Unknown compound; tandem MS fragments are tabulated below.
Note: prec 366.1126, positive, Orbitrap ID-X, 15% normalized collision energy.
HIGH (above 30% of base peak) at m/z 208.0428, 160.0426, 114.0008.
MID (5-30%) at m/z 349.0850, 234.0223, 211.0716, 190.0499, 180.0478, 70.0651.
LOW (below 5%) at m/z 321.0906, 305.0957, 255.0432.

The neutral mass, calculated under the [M+H]+ assumption, is 366.1126 - 1.0073 = 365.1053 Da.
Against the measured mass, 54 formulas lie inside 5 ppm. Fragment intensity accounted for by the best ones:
C15H25FNO2PS2 +1.3 ppm, 95%
C16H19N3O5S +2.1 ppm, 100%
C14H21F2N3O2S2 +2.7 ppm, 100%
Fragment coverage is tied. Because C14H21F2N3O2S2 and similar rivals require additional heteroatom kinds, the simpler C16H19N3O5S is chosen (+2.1 ppm; RDBE 9).
Formulas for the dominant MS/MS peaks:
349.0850 C16H17N2O5S+, loss of ammonia (H3N)
234.0223 C11H8NO3S+, loss of C5H12N2O2
211.0716 C9H11N2O4+, loss of C7H9NOS
208.0428 C10H10NO2S+, loss of C6H10N2O3
190.0499 C10H8NO3+, loss of C6H12N2O2S
160.0426 C6H10NO2S+, loss of C10H10N2O3
114.0008 C4H4NOS+, loss of C12H16N2O4
Pieces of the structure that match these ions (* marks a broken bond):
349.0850 *C(C(=O)NC1C(=O)N2C1SC(C)(C)C2C(=O)O)c1ccc(O)cc1
160.0426 *C1SC(C)(C)C(C(=O)O)N1*
Pathway, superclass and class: Amino acids and Peptides > β-lactams > Penicillins
We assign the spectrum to amoxicillin, formula C16H19N3O5S, SMILES CC1(C)SC2C(NC(=O)C(N)c3ccc(O)cc3)C(=O)N2C1C(=O)O.
